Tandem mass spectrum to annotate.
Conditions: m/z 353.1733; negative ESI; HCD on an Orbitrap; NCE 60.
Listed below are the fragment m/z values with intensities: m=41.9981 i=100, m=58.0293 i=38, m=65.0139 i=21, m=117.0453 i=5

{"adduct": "[M-H]-", "neutral_mass": "354.1804", "diagnostic_ions": "41.9981 = cyanate", "formula": "C18H22N6O2", "groups": "amide, benzene ring", "name": "N-[(1S)-3-methyl-1-{3-[(4-phenyl-4H-1,2,4-triazol-3-yl)methyl]-1,2,4-oxadiazol-5-yl}butyl]acetamide", "smiles": "CC(=O)NC(CC(C)C)c1nc(Cc2nncn2-c2ccccc2)no1"}
